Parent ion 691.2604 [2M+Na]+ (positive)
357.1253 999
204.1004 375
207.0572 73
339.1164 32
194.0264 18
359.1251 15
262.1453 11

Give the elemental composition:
C17H22N2O3S
Propose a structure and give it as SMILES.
COc1ccc(C(CO)N(C)C(=O)NCc2ccc(C)s2)cc1
Instrument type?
Bruker timsTOF Pro 2
Which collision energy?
60 eV
CCS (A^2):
259.9
